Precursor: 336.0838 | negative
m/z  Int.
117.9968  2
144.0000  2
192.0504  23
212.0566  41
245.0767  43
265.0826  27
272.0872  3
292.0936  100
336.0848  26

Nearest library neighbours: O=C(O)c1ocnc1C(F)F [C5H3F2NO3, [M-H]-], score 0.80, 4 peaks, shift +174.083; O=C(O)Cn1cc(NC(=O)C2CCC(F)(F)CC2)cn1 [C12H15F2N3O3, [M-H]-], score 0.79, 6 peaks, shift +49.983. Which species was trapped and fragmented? [M-H]-. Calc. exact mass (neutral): 337.0908. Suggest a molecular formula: C12H17F2N3O4S. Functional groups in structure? carboxylic acid, sulfonamide, piperidine, pyrazole. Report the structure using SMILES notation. CC1CN(S(=O)(=O)c2cnn(CC(=O)O)c2)CC(C)C1(F)F. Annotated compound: 2-{4-[(4,4-difluoro-3,5-dimethylpiperidin-1-yl)sulfonyl]-1H-pyrazol-1-yl}acetic acid. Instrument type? Bruker timsTOF Pro 2. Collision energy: 20 eV. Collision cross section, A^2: 169.2.
